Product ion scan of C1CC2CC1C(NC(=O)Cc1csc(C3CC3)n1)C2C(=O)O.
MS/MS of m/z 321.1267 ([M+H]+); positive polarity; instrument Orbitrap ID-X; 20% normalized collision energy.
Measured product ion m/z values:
# m/z,Abundance %,label
121.0647,36,C8H9O+
138.0377,3,C7H8NS+
139.0754,5,C8H11O2+
165.0481,41,C8H9N2S+
166.0322,7,C8H8NOS+
180.9841,2,
184.0427,9,
303.1163,87,C16H19N2O2S+
321.1268,100,C16H21N2O3S+
